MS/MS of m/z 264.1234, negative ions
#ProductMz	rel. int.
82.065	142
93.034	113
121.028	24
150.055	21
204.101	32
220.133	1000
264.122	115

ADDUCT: [M-H]-
NEUTRAL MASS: 265.1314
CANDIDATE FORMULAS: C9H20ClN5O2 (+0.5 ppm), C8H20N5O3P (+1.1 ppm), C12H21F2NOS (-1.9 ppm), C14H19NO4 (-2.8 ppm), C7H16FN7O3 (+3.1 ppm); 6 CHNOPSFCl formulas within 5 ppm
FORMULA: C14H19NO4
SMILES: COc1cccc(C(=O)NC(CC(C)C)C(=O)O)c1
NAME: N-(3-methoxybenzoyl)leucine
INSTRUMENT: Orbitrap ID-X
COLLISION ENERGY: NCE 30
